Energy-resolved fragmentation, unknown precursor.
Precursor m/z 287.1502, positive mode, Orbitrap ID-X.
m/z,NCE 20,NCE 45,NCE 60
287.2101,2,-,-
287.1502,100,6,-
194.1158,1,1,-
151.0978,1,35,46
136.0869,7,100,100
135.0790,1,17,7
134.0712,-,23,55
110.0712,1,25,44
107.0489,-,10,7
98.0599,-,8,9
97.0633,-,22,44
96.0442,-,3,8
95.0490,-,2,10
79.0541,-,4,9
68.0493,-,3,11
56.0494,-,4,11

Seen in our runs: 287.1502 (C15H19N4O2+) tops the low-energy scan, 136.0869 (C7H10N3+) tops the high-energy scan.
PRECURSOR_TYPE: [M+H]+. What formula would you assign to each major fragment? 151.0978 C7H11N4+; 136.0869 C7H10N3+; 135.0790 C7H9N3+; 134.0712 C7H8N3+; 110.0712 C5H8N3+; 97.0633 C4H7N3+; 68.0493 C4H6N+; 56.0494 C3H6N+. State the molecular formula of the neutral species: C15H18N4O2. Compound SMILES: Cc1nc2n(n1)CC(NC(=O)COc1ccccc1)CC2.
